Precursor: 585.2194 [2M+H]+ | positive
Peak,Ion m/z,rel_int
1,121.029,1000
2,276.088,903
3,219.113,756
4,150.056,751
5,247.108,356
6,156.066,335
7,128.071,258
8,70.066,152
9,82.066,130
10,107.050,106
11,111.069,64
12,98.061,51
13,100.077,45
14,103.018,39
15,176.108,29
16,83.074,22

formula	C14H16N2O5
rdbe	8
smiles	NC(=O)c1ccc(OCC(=O)N2CCCC2C(=O)O)cc1
name	1-[2-(4-carbamoylphenoxy)acetyl]pyrrolidine-2-carboxylic acid
instrument	Bruker timsTOF Pro 2
collision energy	60 eV
ccs	221.8
